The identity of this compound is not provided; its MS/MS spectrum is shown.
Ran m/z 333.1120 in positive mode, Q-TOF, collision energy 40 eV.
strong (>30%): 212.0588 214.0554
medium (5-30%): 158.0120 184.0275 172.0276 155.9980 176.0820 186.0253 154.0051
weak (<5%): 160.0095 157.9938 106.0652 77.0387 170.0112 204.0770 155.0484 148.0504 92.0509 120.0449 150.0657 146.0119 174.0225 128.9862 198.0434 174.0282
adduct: [M+H]+
precursor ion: C16H18ClN4O2+
fragments: 212.0588 C9H11ClN3O+, 184.0275 C7H7ClN3O+, 158.0120 C5H5ClN3O+
formula: C16H17ClN4O2
name: 1-(5-chloro-6-oxo-1,6-dihydropyridazin-4-yl)-N-phenylpiperidine-4-carboxamide
smiles: O=C(Nc1ccccc1)C1CCN(c2cn[nH]c(=O)c2Cl)CC1
